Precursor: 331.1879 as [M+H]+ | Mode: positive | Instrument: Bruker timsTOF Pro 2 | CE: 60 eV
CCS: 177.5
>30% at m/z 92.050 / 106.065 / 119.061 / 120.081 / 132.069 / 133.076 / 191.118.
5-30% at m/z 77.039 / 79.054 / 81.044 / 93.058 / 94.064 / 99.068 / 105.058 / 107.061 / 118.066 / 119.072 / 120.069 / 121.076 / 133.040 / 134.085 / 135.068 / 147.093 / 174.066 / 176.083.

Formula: C16H22N6O2
Groups: aniline nitrogen, urea, pyridine, morpholine, pyrazole
Smiles: CC1CN(c2ccc(CNC(=O)NCc3cc[nH]n3)cn2)CCO1
